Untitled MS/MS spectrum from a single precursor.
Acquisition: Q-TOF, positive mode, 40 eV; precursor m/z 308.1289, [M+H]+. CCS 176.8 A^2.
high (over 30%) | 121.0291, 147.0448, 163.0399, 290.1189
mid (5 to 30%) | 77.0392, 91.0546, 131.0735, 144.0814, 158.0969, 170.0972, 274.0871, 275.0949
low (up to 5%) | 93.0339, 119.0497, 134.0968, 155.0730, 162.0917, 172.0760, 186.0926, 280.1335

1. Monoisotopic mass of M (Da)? 307.1208
2. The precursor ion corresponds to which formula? C19H18NO3+
3. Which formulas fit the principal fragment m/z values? 290.1189 C19H16NO2+; 275.0949 C18H13NO2+; 147.0448 C9H7O2+; 91.0546 C7H7+; 77.0392 C6H5+
4. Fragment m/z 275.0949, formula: C18H13NO2+
5. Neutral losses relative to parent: H2O (water) to 290.1189
6. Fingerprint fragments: 91.0546 = benzyl/tropylium, 77.0392 = phenyl
7. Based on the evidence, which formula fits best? C19H17NO3
8. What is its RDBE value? 12
9. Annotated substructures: amide, benzene ring
10. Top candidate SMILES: CCc1cccc(C)c1NC(=O)c1cc(=O)c2ccccc2o1
